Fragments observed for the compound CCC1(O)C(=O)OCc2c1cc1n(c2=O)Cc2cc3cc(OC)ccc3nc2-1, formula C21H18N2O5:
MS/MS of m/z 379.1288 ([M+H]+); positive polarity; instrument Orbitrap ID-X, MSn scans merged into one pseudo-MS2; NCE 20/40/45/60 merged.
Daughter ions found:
192.068 0.05; 198.078 0.08
205.076 0.05 C14H9N2+; 206.084 0.12 C14H10N2+
207.092 0.05 C14H11N2+; 235.086 0.05 C15H11N2O+
236.094 0.16 C15H12N2O+; 249.102 0.11 C16H13N2O+
250.110 0.13 C16H14N2O+; 251.118 0.08 C16H15N2O+
278.105 0.11 C17H14N2O2+; 279.113 0.31 C17H15N2O2+
292.121 0.06 C18H16N2O2+; 307.144 0.09 C19H19N2O2+
335.139 0.59 C20H19N2O3+; 379.129 1.00 C21H19N2O5+
